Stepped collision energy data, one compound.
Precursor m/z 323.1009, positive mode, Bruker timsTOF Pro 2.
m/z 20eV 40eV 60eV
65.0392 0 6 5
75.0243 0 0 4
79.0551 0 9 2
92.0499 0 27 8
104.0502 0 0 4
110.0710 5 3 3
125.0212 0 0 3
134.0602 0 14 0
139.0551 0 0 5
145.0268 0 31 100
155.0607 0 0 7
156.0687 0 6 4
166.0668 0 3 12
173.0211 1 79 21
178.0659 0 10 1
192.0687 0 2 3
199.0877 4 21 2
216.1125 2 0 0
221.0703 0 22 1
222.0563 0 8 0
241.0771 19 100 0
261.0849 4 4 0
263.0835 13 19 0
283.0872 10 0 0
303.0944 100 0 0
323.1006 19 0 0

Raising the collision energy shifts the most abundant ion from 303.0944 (C16H13F2N2O2+) to 145.0268 (C7H4F3+).
Q: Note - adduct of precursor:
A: [M+H]+
Q: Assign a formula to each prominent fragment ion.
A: 303.0944 C16H13F2N2O2+, 283.0872 C16H12FN2O2+, 263.0835 C16H11N2O2+, 241.0771 C14H10FN2O+, 221.0703 C14H9N2O+, 173.0211 C8H4F3O+, 145.0268 C7H4F3+, 134.0602 C8H8NO+
Q: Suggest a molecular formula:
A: C16H13F3N2O2
Q: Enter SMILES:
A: CC(=O)Nc1cccc(NC(=O)c2ccccc2C(F)(F)F)c1
